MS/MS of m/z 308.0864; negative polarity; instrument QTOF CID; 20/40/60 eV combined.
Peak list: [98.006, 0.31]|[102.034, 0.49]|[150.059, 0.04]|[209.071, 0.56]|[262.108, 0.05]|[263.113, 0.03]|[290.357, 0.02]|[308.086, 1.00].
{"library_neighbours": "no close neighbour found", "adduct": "[M-H]-", "formula": "C17H15N3OS", "precursor_ion": "C17H14N3OS-", "name": "3-methyl-N-[phenyl(pyridin-3-yl)methyl]-1,2-thiazole-4-carboxamide", "smiles": "c1(C(NC(=O)c2csnc2C)c2cccnc2)ccccc1"}
